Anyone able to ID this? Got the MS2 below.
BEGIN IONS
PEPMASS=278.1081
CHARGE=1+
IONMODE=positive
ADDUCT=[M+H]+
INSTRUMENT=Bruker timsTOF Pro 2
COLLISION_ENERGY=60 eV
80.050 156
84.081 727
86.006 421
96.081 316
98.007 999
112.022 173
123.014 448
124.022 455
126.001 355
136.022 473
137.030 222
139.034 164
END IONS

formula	C12H15N5OS
groups	amide, piperidine, thiazole
smiles	c1csc(C2CCCCN2C(=O)Cn2cncn2)n1
